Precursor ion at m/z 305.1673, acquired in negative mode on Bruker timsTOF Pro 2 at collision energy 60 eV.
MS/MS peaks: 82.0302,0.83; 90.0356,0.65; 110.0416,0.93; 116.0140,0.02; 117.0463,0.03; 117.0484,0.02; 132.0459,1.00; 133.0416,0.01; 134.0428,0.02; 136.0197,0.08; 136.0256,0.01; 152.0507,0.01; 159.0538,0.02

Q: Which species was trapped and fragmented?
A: [M-H]-
Q: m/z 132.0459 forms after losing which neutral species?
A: C9H16FNO
Q: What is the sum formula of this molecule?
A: C17H23FN2O2
Q: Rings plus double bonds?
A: 7
Q: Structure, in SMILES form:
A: CC(=O)Nc1ccc(F)c(C(=O)NCCCC2CCCC2)c1
